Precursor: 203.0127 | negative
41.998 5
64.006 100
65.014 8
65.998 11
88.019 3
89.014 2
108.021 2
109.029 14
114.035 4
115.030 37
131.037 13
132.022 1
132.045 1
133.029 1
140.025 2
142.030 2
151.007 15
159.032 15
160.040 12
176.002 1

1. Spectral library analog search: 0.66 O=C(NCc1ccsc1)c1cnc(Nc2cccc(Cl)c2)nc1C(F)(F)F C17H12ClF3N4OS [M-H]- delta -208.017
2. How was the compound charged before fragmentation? [M-H]-
3. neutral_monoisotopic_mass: 204.0203
4. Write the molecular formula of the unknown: C9H5ClN4
5. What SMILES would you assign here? N#CC(C#N)=NNc1cccc(Cl)c1
6. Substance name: cccp
7. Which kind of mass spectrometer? Orbitrap ID-X
8. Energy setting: NCE 60
